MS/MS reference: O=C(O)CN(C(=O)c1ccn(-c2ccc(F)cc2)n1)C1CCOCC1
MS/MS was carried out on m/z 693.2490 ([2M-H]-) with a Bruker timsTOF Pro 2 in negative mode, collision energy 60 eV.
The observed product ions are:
254.110(10)
244.125(4)
218.073(25)
217.078(3)
203.063(3)
161.052(100)
134.041(3)
110.041(3)
